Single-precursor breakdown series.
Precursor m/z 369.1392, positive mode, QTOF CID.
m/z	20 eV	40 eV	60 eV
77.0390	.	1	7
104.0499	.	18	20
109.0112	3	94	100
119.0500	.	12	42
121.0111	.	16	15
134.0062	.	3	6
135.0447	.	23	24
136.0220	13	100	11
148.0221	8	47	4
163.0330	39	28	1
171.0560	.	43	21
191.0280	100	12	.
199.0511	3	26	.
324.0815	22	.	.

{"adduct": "[M+H]+", "fragments": "324.0815 C17H14N3O2S+; 199.0511 C11H7N2O2+; 171.0560 C10H7N2O+; 136.0220 C7H6NS+; 121.0111 C7H5S+; 109.0112 C6H5S+", "formula": "C19H20N4O2S", "smiles": "COc1ccc(-c2nc(C#N)c(NCC(c3cccs3)N(C)C)o2)cc1", "name": "5-{[2-(dimethylamino)-2-(thiophen-2-yl)ethyl]amino}-2-(4-methoxyphenyl)-1,3-oxazole-4-carbonitrile"}
